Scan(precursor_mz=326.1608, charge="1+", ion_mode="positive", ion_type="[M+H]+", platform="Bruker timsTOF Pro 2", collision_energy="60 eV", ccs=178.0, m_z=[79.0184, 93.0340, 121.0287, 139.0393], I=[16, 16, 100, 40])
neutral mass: 325.1525
candidate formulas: C14H23ClF3N3 (+0.8 ppm), C16H23NO6 (+3.0 ppm), C12H22F3N5S (-3.9 ppm), C10H24FN7S2 (+5.1 ppm), C10H24N5O5P (+6.2 ppm); 28 CHNOPSFCl formulas within 10 ppm
formula: C16H23NO6
fragments: 139.0393 C7H7O3+; 121.0287 C7H5O2+; 93.0340 C6H5O+; 79.0184 C5H3O+
rdbe: 6
groups: carboxylic acid; amide; furan
smiles: Cc1oc(CN(C)C(=O)CCOCC2CCCO2)cc1C(=O)O
